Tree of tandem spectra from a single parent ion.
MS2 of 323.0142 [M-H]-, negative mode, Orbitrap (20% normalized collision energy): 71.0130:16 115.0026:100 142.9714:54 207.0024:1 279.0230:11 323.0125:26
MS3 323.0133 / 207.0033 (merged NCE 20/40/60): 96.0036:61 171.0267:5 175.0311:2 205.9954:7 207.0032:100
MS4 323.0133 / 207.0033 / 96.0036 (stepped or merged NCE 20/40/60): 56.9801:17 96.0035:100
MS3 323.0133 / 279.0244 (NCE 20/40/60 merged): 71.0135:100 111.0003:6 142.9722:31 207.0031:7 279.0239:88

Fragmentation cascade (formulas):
C15H12ClO4S-, minus C4H4O4 gives C11H8ClS-
C15H12ClO4S-, minus CO2 gives C14H12ClO2S-
Question: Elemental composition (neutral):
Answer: C15H13ClO4S
Question: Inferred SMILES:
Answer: O=C1OC2C3CC(C2Sc2ccc(Cl)cc2)C(C(=O)O)C13
